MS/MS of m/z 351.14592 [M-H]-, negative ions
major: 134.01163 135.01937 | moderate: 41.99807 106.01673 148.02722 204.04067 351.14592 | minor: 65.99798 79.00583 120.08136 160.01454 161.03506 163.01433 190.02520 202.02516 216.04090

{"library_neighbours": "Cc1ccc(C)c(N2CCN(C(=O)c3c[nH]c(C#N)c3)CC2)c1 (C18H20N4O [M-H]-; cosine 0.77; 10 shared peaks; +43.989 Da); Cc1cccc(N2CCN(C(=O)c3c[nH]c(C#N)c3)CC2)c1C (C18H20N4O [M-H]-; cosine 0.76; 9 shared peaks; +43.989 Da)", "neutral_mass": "352.1535", "candidate_formulas": "C19H20N4O3 (-1.0 ppm), C11H22ClFN8O2 (-1.8 ppm), C16H26F2O4S (+3.4 ppm); 28 CHNOPSFCl formulas within 5 ppm", "formula": "C19H20N4O3", "precursor_ion": "C19H19N4O3-", "fragments": "204.04067 C9H6N3O3-, 135.01937 C6H3N2O2-, 134.01163 C6H2N2O2-, 106.01673 C5H2N2O-, 41.99807 CNO-", "diagnostic_ions": "41.99807 = cyanate", "smiles": "Cc1cccc(N2CCN(C(=O)c3ccc4oc(=O)[nH]c4n3)CC2)c1C", "instrument": "Orbitrap ID-X", "collision_energy": "NCE 60"}
